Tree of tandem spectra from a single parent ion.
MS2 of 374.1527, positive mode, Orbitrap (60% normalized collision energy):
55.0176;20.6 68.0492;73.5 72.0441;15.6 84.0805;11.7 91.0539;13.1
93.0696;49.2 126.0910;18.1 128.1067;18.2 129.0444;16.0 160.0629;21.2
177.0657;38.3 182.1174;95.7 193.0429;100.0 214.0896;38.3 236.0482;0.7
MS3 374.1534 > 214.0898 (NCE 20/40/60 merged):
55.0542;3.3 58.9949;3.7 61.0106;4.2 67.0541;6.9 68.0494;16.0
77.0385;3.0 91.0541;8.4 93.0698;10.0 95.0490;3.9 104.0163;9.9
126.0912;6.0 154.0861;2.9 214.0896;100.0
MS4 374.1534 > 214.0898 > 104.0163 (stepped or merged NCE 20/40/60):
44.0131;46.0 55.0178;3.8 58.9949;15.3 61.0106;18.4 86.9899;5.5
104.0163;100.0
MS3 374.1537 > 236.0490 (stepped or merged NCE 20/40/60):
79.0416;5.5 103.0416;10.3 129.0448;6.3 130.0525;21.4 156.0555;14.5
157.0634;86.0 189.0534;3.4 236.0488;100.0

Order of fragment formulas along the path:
C19H24N3O3S+ -(C9H8N2O)-> C10H16NO2S+ -(C7H10O)-> C3H6NOS+
{"adduct": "[M+H]+", "formula": "C19H23N3O3S", "smiles": "O=C(CCSCc1nc(=O)c2ccccc2[nH]1)N1C2CCC1CC(O)C2"}
